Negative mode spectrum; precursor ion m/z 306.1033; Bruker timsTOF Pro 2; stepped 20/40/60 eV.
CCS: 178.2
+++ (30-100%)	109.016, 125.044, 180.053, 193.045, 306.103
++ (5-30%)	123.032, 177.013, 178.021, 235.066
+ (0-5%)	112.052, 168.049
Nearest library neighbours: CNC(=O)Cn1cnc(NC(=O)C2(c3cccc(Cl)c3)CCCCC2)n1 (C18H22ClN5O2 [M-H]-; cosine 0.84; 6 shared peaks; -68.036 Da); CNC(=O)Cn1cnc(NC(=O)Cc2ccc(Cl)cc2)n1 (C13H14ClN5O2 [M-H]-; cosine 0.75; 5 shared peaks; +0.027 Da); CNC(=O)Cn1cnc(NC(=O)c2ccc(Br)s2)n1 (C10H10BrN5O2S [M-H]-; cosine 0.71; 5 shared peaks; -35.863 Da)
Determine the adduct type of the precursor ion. [M-H]-
Neutral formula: C13H17N5O2S
Identify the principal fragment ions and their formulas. 180.053 C6H6N5O2-; 125.044 C7H9S-; 109.016 C3HN4O-
Can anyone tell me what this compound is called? N-{1-[(methylcarbamoyl)methyl]-1H-1,2,4-triazol-3-yl}-5-(propan-2-yl)thiophene-2-carboxamide
Report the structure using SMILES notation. CNC(=O)Cn1cnc(NC(=O)c2ccc(C(C)C)s2)n1
